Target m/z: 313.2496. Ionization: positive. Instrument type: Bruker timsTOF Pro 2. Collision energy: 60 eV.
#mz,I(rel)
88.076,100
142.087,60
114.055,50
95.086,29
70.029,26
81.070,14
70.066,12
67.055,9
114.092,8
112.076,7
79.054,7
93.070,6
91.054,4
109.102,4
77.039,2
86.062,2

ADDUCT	[M+H]+
FORMULA	C17H32N2O3
GROUPS	amide; alcohol; secondary amine; morpholine
NAME	3-{[1-(hydroxymethyl)-3,3,5-trimethylcyclohexyl]amino}-1-(morpholin-4-yl)propan-1-one
SMILES	CC1CC(C)(C)CC(CO)(NCCC(=O)N2CCOCC2)C1
